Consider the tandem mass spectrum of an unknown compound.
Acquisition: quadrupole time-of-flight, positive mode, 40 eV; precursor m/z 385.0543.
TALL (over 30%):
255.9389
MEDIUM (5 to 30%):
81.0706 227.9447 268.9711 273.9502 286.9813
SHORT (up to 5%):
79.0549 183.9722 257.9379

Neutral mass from [M+H]+: 385.0543 - 1.0073 = 384.0470 Da.
218 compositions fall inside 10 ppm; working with C17H18Cl2N2O2S (+1.1 ppm; RDBE 9).
Reading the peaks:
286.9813 C11H9Cl2N2OS+, loss of C6H10O
268.9711 C11H7Cl2N2S+, loss of C6H12O2
255.9389 C10H4Cl2NOS+, loss of C7H15NO
227.9447 C9H4Cl2NS+, loss of C8H15NO2
81.0706 C6H9+, loss of C11H10Cl2N2O2S
Product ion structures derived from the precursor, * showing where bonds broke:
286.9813 *N(C)C(=O)c1csc(-c2ccc(Cl)c(Cl)c2)n1
255.9389 *C(=O)c1csc(-c2ccc(Cl)c(Cl)c2)n1
227.9447 *c1csc(-c2ccc(Cl)c(Cl)c2)n1
81.0706 *CC1(*)CCCC1
The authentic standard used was 2-(3,4-dichlorophenyl)-N-[(1-hydroxycyclopentyl)methyl]-N-methyl-1,3-thiazole-4-carboxamide, C17H18Cl2N2O2S, SMILES CN(CC1(O)CCCC1)C(=O)c1csc(-c2ccc(Cl)c(Cl)c2)n1.
